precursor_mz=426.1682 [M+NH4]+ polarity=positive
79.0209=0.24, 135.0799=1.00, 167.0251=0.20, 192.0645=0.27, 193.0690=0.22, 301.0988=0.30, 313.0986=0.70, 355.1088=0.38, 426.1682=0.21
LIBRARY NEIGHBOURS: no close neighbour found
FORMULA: C21H25ClO6
FRAGMENTS: 355.1088 C21H20ClO3+; 313.0986 C19H18ClO2+; 301.0988 C18H18ClO2+; 167.0251 C9H8ClO+; 135.0799 C9H11O+
CLASS: Carbohydrates and carbohydrate conjugates
GROUPS: alcohol, benzene ring, aryl chloride
SMILES: CCOc1ccc(Cc2cc(C3OC(CO)C(O)C(O)C3O)ccc2Cl)cc1
NAME: Dapagliflozin
INSTRUMENT: Orbitrap ID-X
COLLISION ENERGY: 15% (normalized)
